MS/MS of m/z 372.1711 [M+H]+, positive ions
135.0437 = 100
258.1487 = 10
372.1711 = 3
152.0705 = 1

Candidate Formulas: C8H22F5N9S (-0.2 ppm), C14H23FN7O2P (+0.9 ppm), C20H22FN3O3 (-1.9 ppm), C13H27F2N5OS2 (+3.5 ppm), C13H22FN9OS (-3.7 ppm); 38 CHNOPSFCl formulas within 5 ppm
Formula: C20H22FN3O3
Groups: amide, methoxy, benzene ring, pyrrolidine, pyrimidine, aryl fluoride
Smiles: COc1ccccc1C(=O)N1CC2CCCC2(COc2ncc(F)cn2)C1
Instrument: Orbitrap ID-X
Collision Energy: 30% (normalized)
